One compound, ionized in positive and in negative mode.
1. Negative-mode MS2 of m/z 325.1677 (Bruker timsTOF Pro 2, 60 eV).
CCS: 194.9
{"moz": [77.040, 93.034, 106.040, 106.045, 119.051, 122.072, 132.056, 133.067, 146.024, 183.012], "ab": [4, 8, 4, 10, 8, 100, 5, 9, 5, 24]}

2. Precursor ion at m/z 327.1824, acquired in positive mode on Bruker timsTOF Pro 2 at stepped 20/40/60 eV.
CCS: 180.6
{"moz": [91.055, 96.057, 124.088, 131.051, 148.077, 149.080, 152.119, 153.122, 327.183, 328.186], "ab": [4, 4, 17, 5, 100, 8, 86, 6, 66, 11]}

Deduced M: 326.1750 from 325.1677 as [M-H]-, 326.1751 from 327.1824 as [M+H]+.
Formula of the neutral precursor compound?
C18H22N4O2
Label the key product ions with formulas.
from the [M-H]- precursor, 146.024 C8H4NO2-; 133.067 C9H9O-; 122.072 C6H8N3-; 119.051 C8H7O-; 93.034 C6H5O-
Structure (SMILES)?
CCn1nc(NC(=O)C2NCCOc3ccccc32)cc1C1CC1
